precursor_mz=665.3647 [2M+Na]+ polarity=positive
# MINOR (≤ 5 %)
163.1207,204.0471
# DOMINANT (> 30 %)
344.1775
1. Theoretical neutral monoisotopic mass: 321.1875
2. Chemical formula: C17H27N3OS
3. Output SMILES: c1(C)sc(C)cc1C(C)NC(=O)N1CCC(N2CCCC2)C1
4. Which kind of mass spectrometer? Bruker timsTOF Pro 2
5. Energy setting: 40 eV
6. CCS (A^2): 255.3
